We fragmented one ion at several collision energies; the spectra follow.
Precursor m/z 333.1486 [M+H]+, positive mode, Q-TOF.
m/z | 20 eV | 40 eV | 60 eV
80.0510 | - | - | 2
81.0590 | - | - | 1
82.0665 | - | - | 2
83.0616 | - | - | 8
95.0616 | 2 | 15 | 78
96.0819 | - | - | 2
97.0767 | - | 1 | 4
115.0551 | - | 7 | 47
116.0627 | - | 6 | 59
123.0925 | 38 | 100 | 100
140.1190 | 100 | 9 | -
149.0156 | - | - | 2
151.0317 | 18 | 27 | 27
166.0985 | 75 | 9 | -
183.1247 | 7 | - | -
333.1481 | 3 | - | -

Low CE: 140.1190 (C7H14N3+) most intense. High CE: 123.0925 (C7H11N2+) most intense.
Question: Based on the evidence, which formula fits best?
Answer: C17H21ClN4O
Question: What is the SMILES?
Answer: Cc1cc(CC(C)NC(=O)NC2CCc3c(Cl)cccc32)n[nH]1
